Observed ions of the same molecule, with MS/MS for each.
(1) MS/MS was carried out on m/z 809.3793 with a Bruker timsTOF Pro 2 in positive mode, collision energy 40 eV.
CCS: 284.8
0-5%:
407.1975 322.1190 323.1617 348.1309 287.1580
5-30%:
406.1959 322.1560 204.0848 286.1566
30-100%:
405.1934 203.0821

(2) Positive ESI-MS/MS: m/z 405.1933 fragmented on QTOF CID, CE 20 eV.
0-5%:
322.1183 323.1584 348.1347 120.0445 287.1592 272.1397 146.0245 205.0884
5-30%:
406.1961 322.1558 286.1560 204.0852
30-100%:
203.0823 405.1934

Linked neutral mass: 404.1860 from 809.3793 as [2M+H]+, 404.1860 from 405.1933 as [M+H]+
Question: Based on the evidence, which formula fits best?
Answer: C23H24N4O3
Question: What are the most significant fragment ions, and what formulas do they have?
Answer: from the [M+H]+ precursor, 322.1558 C19H20N3O2+; 322.1183 C18H16N3O3+; 286.1560 C16H20N3O2+; 203.0823 C11H11N2O2+
Question: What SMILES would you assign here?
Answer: O=C(Nc1cccc(C(=O)N2CCCCC2c2nc3ccccc3o2)c1)NC1CC1
